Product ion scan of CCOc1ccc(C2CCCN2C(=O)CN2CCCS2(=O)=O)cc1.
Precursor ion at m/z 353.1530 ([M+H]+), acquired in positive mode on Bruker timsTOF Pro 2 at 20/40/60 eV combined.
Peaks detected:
{91.055, 9} "C7H7+", {107.050, 16} "C7H7O+", {134.028, 100} "C4H8NO2S+", {147.082, 39} "C10H11O+", {175.112, 33} "C12H15O+", {203.086, 15}, {231.080, 66}, {353.153, 13} "C17H25N2O4S+"
